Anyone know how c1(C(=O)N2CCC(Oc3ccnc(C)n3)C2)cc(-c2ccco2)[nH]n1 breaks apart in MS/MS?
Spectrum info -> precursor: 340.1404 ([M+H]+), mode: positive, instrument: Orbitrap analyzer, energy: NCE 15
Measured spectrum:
70.0649 118 C4H8N+
111.0551 170 C5H7N2O+
161.0354 21
179.0450 203
230.0923 999 C12H12N3O2+
340.1401 261 C17H18N5O3+
